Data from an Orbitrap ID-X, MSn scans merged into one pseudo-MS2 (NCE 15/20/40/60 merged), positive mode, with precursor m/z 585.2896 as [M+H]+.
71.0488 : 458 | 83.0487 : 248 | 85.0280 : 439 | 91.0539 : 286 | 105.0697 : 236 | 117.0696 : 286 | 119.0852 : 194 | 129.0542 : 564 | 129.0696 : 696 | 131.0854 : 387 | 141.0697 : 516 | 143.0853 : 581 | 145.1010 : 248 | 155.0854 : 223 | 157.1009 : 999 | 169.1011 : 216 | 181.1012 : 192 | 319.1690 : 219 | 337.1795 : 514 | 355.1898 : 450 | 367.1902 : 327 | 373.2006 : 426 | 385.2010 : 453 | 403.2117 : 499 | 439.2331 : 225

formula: C29H44O12
class: Steroid lactones
np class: Terpenoids / Steroids
groups: lactone, alcohol, glycoside, steroid-type tetracycle
smiles: CC1OC(OC2CC(O)C3(CO)C4C(O)CC5(C)C(C6=CC(=O)OC6)CCC5(O)C4CCC3(O)C2)C(O)C(O)C1O
name: ouabain
main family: Apocynaceae
